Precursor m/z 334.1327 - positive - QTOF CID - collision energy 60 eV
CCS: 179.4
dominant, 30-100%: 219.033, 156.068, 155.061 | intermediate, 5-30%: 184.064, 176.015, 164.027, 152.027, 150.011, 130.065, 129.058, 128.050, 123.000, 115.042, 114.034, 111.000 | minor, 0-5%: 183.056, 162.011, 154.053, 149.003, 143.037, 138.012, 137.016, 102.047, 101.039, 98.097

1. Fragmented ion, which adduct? [M+H]+
2. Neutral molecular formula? C17H20ClN3O2
3. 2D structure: c1ccc(-n2nc(C(=O)N3CCCC3(C)CO)cc2C)c(Cl)c1
